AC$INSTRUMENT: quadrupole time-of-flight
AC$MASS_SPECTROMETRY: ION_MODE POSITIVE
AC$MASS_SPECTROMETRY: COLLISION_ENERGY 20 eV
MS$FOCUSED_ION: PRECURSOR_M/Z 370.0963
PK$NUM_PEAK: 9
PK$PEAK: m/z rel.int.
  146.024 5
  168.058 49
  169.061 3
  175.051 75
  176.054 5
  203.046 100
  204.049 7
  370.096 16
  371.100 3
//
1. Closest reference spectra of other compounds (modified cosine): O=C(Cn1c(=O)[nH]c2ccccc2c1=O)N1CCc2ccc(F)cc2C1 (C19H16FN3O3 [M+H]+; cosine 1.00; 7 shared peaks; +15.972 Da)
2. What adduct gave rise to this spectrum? [M+H]+
3. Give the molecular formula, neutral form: C19H16ClN3O3
4. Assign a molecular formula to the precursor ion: C19H17ClN3O3+
5. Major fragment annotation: 203.046 C10H7N2O3+, 175.051 C9H7N2O2+, 168.058 C9H11ClN+, 146.024 C8H4NO2+
6. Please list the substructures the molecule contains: amide; benzene ring; pyrimidine; aryl chloride
7. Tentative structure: O=C(Cn1c(=O)[nH]c2ccccc2c1=O)N1CCc2ccc(Cl)cc2C1
